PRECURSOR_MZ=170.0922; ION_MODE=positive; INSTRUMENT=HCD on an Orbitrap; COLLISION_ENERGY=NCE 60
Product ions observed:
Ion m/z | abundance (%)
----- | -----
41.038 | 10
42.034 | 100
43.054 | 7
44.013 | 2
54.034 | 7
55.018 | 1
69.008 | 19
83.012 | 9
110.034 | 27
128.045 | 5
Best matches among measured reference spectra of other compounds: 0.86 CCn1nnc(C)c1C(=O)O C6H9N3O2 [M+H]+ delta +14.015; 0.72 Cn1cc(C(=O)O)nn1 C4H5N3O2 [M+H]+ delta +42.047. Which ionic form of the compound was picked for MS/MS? [M+H]+. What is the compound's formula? C7H11N3O2. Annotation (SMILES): Cc1c(C(=O)O)nnn1C(C)C.
